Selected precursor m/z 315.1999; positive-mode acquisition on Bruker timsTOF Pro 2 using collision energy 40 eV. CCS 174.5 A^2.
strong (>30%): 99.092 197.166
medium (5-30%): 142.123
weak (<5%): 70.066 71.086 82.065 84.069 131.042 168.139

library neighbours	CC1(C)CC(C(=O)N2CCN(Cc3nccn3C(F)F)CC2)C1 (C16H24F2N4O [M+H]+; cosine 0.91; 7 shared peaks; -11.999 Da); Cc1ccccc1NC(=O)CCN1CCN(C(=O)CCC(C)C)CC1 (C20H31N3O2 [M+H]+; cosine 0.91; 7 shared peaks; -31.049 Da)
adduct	[M+H]+
formula	C15H24F2N4O
precursor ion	C15H25F2N4O+
fragments	197.166 C11H21N2O+; 168.139 C10H18NO+; 142.123 C8H16NO+; 99.092 C5H11N2+
groups	amide, tertiary amine, piperazine, imidazole
smiles	CCC(C)CC(=O)N1CCN(Cc2nccn2C(F)F)CC1
